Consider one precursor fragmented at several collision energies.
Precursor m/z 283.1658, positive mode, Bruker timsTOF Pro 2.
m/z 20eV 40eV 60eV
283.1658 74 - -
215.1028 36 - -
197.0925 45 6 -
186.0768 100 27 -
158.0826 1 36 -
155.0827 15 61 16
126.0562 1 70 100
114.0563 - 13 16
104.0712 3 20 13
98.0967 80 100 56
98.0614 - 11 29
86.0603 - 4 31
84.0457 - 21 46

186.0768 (C8H12NO4+) dominates at low energy and 126.0562 (C6H8NO2+) at high energy.
- Which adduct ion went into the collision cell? [M+H]+
- Which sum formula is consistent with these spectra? C14H22N2O4
- Proposed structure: CN(CCC(=O)O)C(=O)C1CC(=O)N(C2CCCC2)C1
